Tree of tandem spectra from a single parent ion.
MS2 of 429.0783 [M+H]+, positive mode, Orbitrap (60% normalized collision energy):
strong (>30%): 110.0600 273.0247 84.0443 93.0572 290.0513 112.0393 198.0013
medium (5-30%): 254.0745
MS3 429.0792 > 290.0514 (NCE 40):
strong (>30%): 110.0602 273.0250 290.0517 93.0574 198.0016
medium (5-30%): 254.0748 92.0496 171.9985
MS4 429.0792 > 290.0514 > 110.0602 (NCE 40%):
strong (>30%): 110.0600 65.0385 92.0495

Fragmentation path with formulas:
C20H18ClN4O3S+ -(C6H5NO3)-> C14H13ClN3S+
FORMULA: C20H17ClN4O3S
SMILES: c1ccc(CN(C(=O)CN2C(=O)CCC2=O)c2nc3c(C)c(Cl)ccc3s2)nc1
